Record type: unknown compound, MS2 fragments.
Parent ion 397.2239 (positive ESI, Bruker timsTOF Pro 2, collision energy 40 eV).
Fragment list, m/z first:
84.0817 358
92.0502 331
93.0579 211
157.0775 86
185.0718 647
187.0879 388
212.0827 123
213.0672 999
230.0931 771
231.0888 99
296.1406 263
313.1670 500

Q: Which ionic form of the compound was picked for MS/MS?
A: [M+H]+
Q: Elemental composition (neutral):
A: C22H28N4O3
Q: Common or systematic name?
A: N-[1-(3-methylbutanoyl)piperidin-4-yl]-3-[(pyridin-4-yl)methoxy]pyridine-2-carboxamide
Q: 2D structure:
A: c1ccc(OCc2ccncc2)c(C(=O)NC2CCN(C(=O)CC(C)C)CC2)n1
